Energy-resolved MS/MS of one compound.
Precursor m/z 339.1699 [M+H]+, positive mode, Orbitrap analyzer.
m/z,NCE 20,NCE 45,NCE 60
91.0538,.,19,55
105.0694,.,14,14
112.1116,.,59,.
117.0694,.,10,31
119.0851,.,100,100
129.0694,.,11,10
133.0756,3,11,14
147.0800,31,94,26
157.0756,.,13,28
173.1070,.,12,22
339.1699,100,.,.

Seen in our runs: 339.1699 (C20H23N2O3+) tops the low-energy scan, 119.0851 (C9H11+) tops the high-energy scan.
Question: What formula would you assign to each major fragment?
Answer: 173.1070 C11H13N2+; 157.0756 C10H9N2+; 147.0800 C10H11O+; 133.0756 C8H9N2+; 129.0694 C10H9+; 119.0851 C9H11+; 117.0694 C9H9+; 105.0694 C8H9+
Question: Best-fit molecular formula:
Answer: C20H22N2O3
Question: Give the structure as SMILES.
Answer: CC(=O)OC(COc1cccc(C)c1)Cn1c(C)nc2ccccc21
